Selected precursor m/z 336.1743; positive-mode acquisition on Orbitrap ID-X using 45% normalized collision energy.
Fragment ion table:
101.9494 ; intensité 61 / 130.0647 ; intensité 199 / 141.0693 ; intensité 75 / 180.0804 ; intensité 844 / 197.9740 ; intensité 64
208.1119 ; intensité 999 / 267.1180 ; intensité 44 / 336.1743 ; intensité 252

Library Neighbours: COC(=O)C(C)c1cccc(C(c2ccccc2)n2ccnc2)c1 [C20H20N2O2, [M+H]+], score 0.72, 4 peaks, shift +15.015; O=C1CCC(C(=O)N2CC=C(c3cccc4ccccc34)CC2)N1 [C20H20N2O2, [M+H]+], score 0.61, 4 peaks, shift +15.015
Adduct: [M+H-H2O]+
Formula: C25H23NO
Precursor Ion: C25H22N+
Fragments: 208.1119 C15H14N+, 180.0804 C13H10N+, 141.0693 C11H9+
Rdbe: 15
Name: (R)-DI-2-NAPHTHYLPROLINOL
Smiles: OC(c1ccc2ccccc2c1)(c1ccc2ccccc2c1)C1CCCN1
